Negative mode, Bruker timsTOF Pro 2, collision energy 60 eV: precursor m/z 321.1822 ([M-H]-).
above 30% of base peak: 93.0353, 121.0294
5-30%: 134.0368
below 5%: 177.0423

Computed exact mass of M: 322.1893. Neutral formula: C17H26N2O4. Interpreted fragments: 134.0368 C8H6O2-, 121.0294 C7H5O2-, 93.0353 C6H5O-. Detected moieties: phenol; methoxy; urea; benzene ring. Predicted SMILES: COc1cc(CCNC(=O)N2CCC(C)OC(C)C2)ccc1O. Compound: rac-(2R,7S)-N-[2-(4-hydroxy-3-methoxyphenyl)ethyl]-2,7-dimethyl-1,4-oxazepane-4-carboxamide.
